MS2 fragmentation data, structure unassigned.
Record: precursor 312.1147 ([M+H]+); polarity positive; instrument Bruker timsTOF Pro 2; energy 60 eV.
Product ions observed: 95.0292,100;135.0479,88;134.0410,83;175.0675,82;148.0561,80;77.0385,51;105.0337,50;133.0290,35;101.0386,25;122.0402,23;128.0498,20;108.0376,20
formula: C17H14FN3O2
smiles: NC(=O)c1ccccc1OCc1ccn(-c2cccc(F)c2)n1
